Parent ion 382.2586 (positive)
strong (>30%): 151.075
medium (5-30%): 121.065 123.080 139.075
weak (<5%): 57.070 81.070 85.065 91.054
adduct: [M+H]+
neutral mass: 381.2515
candidate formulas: C21H35NO5 (-0.5 ppm), C22H36FNOS (+3.0 ppm), C14H32FN7O4 (+3.5 ppm); 12 CHNOPSFCl formulas within 5 ppm
formula: C21H35NO5
fragments: 151.075 C9H11O2+; 139.075 C8H11O2+; 123.080 C8H11O+; 121.065 C8H9O+; 85.065 C5H9O+
groups: alcohol, methoxy, tertiary amine, benzene ring, piperidine
smiles: COc1ccc(OC)c(COCC(O)CN2C(C)(C)CC(O)CC2(C)C)c1
instrument: Orbitrap ID-X
collision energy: 45% (normalized)
